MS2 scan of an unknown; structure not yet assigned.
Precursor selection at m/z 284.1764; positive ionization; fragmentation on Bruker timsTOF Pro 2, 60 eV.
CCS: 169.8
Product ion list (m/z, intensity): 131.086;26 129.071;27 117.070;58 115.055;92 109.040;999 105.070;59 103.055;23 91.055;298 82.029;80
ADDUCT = [M+H]+
NEUTRAL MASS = 283.1685
PRECURSOR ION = C17H22N3O+
DIAGNOSTIC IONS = 91.055 = benzyl/tropylium
FORMULA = C17H21N3O
GROUPS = amide; benzene ring; pyrazole
SMILES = Cc1[nH]ncc1C(=O)N1CCCC(c2ccccc2)CC1
